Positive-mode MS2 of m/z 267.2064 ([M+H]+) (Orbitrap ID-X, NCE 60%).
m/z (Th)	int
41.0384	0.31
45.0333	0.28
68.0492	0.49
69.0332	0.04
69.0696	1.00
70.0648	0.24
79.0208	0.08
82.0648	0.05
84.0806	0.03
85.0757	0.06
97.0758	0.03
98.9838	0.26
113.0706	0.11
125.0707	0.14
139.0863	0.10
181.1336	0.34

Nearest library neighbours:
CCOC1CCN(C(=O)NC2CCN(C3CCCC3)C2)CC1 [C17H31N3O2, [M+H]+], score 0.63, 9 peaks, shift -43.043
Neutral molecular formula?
C15H26N2O2
Can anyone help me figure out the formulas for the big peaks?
181.1336 C10H17N2O+, 69.0696 C5H9+, 68.0492 C4H6N+
Please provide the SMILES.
CC(C)C1COC(C(C)(C)C2=NC(C(C)C)CO2)=N1
